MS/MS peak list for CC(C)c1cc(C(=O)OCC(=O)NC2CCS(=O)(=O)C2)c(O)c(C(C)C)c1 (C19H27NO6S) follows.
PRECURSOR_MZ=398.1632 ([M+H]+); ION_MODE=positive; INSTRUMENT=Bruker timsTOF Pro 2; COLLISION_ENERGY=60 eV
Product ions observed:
major: 205.1232 [C13H17O2+] | moderate: 91.0545 [C7H7+] 107.0499 117.0702 [C9H9+] 149.0971 [C10H13O+] 162.1043 [C11H14O+] 189.0916 [C12H13O2+] | minor: 119.0863 [C9H11+] 133.1022 [C10H13+] 135.0790 [C9H11O+] 183.0256
CCS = 204.2
